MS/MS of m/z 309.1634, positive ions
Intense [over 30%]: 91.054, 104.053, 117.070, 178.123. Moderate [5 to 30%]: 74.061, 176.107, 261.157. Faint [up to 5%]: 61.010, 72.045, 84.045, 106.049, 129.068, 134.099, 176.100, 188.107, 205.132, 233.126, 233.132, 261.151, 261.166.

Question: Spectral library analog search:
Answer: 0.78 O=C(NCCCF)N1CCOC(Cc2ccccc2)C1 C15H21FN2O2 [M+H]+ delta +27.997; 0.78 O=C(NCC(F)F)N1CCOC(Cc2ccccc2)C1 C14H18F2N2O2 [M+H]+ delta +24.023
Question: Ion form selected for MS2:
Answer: [M+H]+
Question: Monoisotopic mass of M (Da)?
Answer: 308.1558
Question: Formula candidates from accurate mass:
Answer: C16H24N2O2S (+0.9 ppm), C14H29O3PS (-4.5 ppm), C15H29ClO2S (-5.0 ppm), C13H26Cl2N4 (+8.7 ppm); 27 CHNOPSFCl formulas within 10 ppm
Question: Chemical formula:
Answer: C16H24N2O2S
Question: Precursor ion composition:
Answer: C16H25N2O2S+
Question: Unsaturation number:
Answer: 6
Question: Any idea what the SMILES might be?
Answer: CSCCC(N)C(=O)N1CCOC(Cc2ccccc2)C1
Question: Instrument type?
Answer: Bruker timsTOF Pro 2
Question: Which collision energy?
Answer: 40 eV
Question: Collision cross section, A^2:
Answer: 169.6
